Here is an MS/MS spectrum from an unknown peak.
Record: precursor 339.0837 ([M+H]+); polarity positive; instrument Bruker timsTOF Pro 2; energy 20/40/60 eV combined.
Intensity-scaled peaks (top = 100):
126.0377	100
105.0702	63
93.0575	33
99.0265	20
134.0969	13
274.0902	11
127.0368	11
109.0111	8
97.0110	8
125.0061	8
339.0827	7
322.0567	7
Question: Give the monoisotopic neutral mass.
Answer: 338.0759
Question: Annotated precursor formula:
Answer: C15H19N2O3S2+
Question: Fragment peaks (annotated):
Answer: 126.0377 C6H8NS+, 105.0702 C8H9+, 99.0265 C5H7S+
Question: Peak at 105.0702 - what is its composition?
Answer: C8H9+
Question: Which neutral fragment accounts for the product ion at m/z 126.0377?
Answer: C9H11NO3S
Question: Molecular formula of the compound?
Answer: C15H18N2O3S2
Question: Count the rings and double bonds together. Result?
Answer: 8
Question: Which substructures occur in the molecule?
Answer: amide, sulfonamide, benzene ring, thiophene
Question: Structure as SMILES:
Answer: Cc1ccc(CC(=O)NCCc2ccc(S(N)(=O)=O)s2)cc1
Question: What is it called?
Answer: 2-(4-methylphenyl)-N-[2-(5-sulfamoylthiophen-2-yl)ethyl]acetamide
